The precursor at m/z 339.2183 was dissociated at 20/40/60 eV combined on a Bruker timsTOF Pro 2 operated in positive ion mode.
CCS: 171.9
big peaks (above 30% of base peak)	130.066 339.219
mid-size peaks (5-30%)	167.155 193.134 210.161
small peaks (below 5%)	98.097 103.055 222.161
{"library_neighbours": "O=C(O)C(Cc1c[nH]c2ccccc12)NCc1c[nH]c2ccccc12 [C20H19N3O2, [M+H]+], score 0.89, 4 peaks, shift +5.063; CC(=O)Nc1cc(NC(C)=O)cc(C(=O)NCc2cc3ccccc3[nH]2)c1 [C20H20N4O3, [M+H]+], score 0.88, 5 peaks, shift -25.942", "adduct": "[M+H]+", "neutral_mass": "338.2107", "formula": "C20H26N4O", "smiles": "O=C(NCc1cc2ccccc2[nH]1)N1CC2CN3CCCCC3C2C1"}
